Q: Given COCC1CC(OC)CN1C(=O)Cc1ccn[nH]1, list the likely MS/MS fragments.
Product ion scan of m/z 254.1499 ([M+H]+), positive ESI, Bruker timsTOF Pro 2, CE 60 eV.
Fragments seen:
67.0420;6.5 [C4H5N+],
80.0496;8.2 [C5H6N+],
81.0449;100.0 [C4H5N2+],
82.0654;16.1 [C5H8N+],
114.0914;3.6 [C6H12NO+]
CCS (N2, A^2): 154.0
